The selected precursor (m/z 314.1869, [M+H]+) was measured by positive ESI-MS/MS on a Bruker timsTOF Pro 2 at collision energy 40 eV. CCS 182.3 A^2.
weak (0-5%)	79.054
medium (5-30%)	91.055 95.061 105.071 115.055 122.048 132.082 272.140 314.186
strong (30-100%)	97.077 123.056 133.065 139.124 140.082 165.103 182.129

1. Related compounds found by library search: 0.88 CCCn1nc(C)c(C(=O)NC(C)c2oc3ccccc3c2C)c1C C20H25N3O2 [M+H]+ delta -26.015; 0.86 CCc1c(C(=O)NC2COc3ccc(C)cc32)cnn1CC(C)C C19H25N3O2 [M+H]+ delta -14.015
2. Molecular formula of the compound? C18H23N3O2
3. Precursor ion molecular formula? C18H24N3O2+
4. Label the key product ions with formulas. 182.129 C9H16N3O+, 140.082 C6H10N3O+, 133.065 C9H9O+, 123.056 C6H7N2O+, 97.077 C5H9N2+
5. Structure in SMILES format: CCCn1nc(C)c(C(=O)NC2c3ccccc3CC2O)c1C
